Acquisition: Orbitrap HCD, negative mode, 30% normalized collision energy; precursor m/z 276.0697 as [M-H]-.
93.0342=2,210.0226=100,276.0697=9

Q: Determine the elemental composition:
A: C14H15NO3S
Q: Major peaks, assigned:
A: 210.0226 C9H8NO3S-
Q: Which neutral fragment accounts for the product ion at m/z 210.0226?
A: C5H6
Q: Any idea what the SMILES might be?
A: O=C(NS(=O)(=O)c1ccccc1)C1CC2C=CC1C2
